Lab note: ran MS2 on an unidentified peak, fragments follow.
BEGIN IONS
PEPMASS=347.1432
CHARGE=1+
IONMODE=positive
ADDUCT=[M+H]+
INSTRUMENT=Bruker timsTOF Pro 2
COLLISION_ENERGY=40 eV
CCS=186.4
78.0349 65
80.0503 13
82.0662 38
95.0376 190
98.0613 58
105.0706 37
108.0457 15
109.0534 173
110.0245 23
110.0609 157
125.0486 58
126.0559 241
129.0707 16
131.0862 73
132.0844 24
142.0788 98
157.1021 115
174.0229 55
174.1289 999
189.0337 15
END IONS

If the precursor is [M+H]+, then M = 347.1432 - 1.0073 = 346.1359 Da.
Accurate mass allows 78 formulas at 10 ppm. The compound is C18H22N2O3S (+2.3 ppm, 9 rings plus double bonds).
What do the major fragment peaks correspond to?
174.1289 C12H16N+, loss of C6H7NO3S
157.1021 C12H13+, loss of C6H10N2O3S
110.0609 C6H8NO+, loss of C12H15NO2S
109.0534 C6H7NO+, loss of C12H16NO2S
95.0376 C5H5NO+, loss of C13H18NO2S
Suggested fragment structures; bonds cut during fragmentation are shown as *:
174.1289 *N1CC(c2ccc(C)cc2)CC1C
157.1021 *CC(CC(*)C)c1ccc(C)cc1
110.0609 *c1ccc(OC)nc1
109.0534 *c1ccc(OC)nc1
Answer: C18H22N2O3S, COc1ccc(S(=O)(=O)N2CC(c3ccc(C)cc3)CC2C)cn1
